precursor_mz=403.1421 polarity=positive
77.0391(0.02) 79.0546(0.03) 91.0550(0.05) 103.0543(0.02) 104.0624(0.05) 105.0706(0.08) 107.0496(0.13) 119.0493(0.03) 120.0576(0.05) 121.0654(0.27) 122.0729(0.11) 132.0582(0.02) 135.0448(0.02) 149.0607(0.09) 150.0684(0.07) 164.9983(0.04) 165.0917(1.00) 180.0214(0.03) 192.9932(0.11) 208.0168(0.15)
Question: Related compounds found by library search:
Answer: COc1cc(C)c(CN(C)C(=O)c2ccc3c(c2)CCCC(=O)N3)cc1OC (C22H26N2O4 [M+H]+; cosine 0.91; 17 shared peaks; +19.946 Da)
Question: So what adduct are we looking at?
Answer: [M+H]+
Question: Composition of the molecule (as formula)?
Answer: C21H23ClN2O4
Question: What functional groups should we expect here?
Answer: amide, methoxy, benzene ring, indole, aryl chloride
Question: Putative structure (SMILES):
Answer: COc1cc2c(C(=O)N(C)Cc3cc(OC)c(OC)cc3C)c[nH]c2cc1Cl
Question: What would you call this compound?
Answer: 6-chloro-N-[(4,5-dimethoxy-2-methylphenyl)methyl]-5-methoxy-N-methyl-1H-indole-3-carboxamide
Question: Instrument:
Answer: Bruker timsTOF Pro 2
Question: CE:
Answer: 60 eV
Question: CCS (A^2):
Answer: 200.4
